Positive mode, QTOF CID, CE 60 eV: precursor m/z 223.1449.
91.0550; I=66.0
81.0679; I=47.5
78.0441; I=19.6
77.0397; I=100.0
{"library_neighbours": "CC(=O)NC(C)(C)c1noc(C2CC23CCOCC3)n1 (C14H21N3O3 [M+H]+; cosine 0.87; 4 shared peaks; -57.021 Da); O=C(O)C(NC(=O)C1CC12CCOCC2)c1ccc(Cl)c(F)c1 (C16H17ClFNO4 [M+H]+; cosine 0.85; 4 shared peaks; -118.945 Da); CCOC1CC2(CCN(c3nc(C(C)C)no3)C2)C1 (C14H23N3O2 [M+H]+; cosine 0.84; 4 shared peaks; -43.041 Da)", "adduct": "[M+H-CH3OH]+", "candidate_formulas": "C10H23FN2O4 (-1.4 ppm), C13H22N2O3 (+3.1 ppm), C11H24F2N2S (+4.0 ppm), C7H23N6O2P (+7.2 ppm); 7 CHNOPSFCl formulas within 10 ppm", "formula": "C13H22N2O3", "precursor_ion": "C12H19N2O2+", "smiles": "COCC1(CNC(=O)C2CCCC(=O)N2)CCC1"}
